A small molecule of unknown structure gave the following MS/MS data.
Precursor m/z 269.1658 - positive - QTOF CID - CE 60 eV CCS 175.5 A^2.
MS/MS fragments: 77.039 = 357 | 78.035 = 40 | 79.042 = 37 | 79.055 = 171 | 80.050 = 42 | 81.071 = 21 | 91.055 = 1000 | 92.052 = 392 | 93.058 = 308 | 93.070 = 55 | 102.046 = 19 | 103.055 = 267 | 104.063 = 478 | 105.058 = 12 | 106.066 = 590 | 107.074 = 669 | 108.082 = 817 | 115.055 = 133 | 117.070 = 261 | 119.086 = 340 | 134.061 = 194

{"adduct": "[M+H]+", "formula": "C17H20N2O", "smiles": "CCc1ccc(CNC(=O)Cc2ccncc2C)cc1"}
